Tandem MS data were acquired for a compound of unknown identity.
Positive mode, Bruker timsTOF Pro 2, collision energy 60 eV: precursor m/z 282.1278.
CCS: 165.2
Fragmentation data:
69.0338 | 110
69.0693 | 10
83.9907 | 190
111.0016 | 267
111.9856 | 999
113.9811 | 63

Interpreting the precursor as [M+H]+ gives M = 282.1278 - 1.0073, i.e. 281.1205 Da.
Accurate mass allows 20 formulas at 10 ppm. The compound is C13H19N3O2S (+2.6 ppm, 6 rings plus double bonds).
What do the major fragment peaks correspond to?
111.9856 C4H2NOS+, loss of C9H18N2O
111.0016 C4H3N2S+, loss of C9H17NO2
83.9907 C3H2NS+, loss of C10H18N2O2
69.0338 C4H5O+, loss of C9H15N3OS
Here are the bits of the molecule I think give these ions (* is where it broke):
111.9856 *C(=O)c1cscn1
83.9907 *c1cscn1
69.0338 *C(=O)C1CC1
The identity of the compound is CC(C)C(CNC(=O)C1CC1)NC(=O)c1cscn1, formula C13H19N3O2S.
FYI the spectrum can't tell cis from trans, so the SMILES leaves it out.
